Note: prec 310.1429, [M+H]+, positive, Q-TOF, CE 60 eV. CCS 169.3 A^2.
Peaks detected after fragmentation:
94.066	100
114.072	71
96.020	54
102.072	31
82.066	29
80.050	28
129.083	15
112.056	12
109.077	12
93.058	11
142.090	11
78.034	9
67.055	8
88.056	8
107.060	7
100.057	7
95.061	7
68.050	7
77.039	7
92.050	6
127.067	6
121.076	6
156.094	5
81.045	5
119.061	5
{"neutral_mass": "309.1350", "candidate_formulas": "C12H16FN7O2 (+2.2 ppm), C12H24FN3OS2 (+3.7 ppm), C11H21ClFN5O2 (-3.7 ppm), C13H25Cl2N3O (-6.0 ppm), C15H23N3S2 (+7.4 ppm); 31 CHNOPSFCl formulas within 10 ppm", "formula": "C12H16FN7O2", "fragments": "114.072 C6H9FN+; 102.072 C5H9FN+; 96.020 C3H2N3O+", "groups": "amide; tertiary amine; pyrrolidine", "smiles": "n1nc(C(=O)NCC2CC(F)CN2Cc2noc(C)n2)c[nH]1"}
